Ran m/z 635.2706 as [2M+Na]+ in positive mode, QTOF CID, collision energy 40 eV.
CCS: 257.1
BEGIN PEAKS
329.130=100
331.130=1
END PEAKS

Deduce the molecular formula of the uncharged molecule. C16H22N2O2S.
